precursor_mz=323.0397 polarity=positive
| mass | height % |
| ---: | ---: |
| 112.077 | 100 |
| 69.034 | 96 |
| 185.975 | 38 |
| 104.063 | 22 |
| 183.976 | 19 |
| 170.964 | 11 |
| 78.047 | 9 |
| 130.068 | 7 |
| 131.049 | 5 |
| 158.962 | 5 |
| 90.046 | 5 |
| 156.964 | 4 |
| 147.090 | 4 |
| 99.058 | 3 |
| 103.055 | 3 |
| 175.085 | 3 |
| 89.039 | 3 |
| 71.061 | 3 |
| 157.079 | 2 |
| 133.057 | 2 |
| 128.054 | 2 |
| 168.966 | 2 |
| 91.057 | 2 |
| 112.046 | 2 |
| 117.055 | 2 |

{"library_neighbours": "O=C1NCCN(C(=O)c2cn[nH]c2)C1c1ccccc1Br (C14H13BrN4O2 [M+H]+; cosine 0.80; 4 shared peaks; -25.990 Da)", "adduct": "[M+H]+", "formula": "C14H15BrN2O2", "smiles": "c1cccc(Br)c1C1C(=O)NCCN1C(=O)C1CC1", "name": "3-(2-bromophenyl)-4-cyclopropanecarbonylpiperazin-2-one", "instrument": "Bruker timsTOF Pro 2", "collision_energy": "60 eV", "ccs": "160.7"}
